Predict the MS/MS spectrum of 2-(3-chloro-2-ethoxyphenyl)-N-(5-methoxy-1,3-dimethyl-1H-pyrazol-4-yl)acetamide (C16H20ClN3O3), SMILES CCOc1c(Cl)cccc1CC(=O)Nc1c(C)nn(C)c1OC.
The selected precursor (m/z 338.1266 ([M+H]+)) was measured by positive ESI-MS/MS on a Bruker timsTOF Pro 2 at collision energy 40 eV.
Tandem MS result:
#mass	Int.	Annotation
69.0457	0.03
111.0561	0.04	C5H7N2O+
113.0157	0.04	C6H6Cl+
125.0159	0.04	C7H6Cl+
125.0715	0.04	C6H9N2O+
126.0667	0.06	C5H8N3O+
127.0746	0.15
136.0512	0.03	C6H6N3O+
140.0822	0.08	C6H10N3O+
141.0106	0.50	C7H6ClO+
141.0899	0.05
142.0980	0.15	C6H12N3O+
152.0038	0.03
153.0537	0.10
154.0613	0.05	C6H8N3O2+
155.0267	0.06	C8H8ClO+
168.0773	1.00	C7H10N3O2+
169.0057	0.13	C8H6ClO2+
169.0418	0.09	C9H10ClO+
277.0617	0.03
Collision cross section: 176.9
